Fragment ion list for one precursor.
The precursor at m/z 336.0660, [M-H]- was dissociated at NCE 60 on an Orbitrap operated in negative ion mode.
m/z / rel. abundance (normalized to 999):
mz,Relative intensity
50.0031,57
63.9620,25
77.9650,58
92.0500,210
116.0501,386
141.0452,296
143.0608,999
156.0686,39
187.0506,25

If [M-H]- is correct, the neutral compound is 336.0660 + 1.0073 = 337.0733 Da.
We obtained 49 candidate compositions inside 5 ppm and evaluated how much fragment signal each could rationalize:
C14H15N3O5S +0.1 ppm, 100%
C12H9F2N7O3 -0.6 ppm, 96%
C17H12ClN5O +0.7 ppm, 96%
C9H16ClN7O3S +2.6 ppm, 100%
Tie-break: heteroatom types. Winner C14H15N3O5S (+0.1 ppm, RDBE 9); runner-up C9H16ClN7O3S needs more element kinds.
Which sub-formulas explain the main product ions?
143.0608 C9H7N2-, loss of C5H7NO5S
141.0452 C9H5N2-, loss of C5H9NO5S
77.9650 NO2S-, loss of C14H14N2O3
50.0031 C3N-, loss of C11H14N2O5S
Assign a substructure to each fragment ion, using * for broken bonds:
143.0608 *c1cnn(-c2ccccc2)c1
141.0452 *c1cnn(-c2ccccc2)c1
77.9650 *NS(*)(=O)=O
Final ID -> c1nn(-c2ccccc2)cc1S(=O)(=O)NC1(C(=O)O)CCOC1 | C14H15N3O5S
